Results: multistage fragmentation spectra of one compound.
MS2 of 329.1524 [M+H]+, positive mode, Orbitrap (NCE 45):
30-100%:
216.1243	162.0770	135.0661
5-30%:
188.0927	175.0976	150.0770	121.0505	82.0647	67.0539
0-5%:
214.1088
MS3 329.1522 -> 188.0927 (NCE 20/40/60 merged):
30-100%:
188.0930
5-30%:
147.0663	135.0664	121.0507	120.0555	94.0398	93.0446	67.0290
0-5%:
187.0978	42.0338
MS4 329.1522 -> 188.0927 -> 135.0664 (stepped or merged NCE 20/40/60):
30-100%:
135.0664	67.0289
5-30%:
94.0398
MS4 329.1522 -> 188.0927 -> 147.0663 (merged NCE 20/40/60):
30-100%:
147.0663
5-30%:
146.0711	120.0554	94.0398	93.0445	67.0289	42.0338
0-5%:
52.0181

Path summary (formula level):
C16H18FN6O+ -(C7H8FNO)-> C9H10N5+ -(C3H3N)-> C6H7N4+
C16H18FN6O+ -(C7H8FNO)-> C9H10N5+ -(C2H3N)-> C7H7N4+
Question: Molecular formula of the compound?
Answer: C16H17FN6O
Question: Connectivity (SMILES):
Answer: Cc1nnc2c(N3CCC(COc4ccc(F)cn4)C3)nccn12
Question: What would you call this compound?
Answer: 5-fluoro-2-[(1-{3-methyl-[1,2,4]triazolo[4,3-a]pyrazin-8-yl}pyrrolidin-3-yl)methoxy]pyridine
